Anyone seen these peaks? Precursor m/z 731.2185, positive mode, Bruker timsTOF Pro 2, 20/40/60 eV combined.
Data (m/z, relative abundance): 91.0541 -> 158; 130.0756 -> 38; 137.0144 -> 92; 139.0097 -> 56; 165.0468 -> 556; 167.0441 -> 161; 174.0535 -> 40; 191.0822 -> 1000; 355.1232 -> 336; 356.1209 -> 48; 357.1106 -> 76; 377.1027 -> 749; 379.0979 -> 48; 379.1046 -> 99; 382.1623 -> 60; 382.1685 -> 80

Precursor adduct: [2M+Na]+. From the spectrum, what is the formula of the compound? C20H19ClN2O2. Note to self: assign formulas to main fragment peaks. 377.1027 C20H19ClN2NaO2+; 191.0822 C10H11N2O2+; 165.0468 C10H10Cl+. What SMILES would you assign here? O=C1CCc2cc(C(=O)NC3(c4ccc(Cl)cc4)CCC3)ccc2N1.
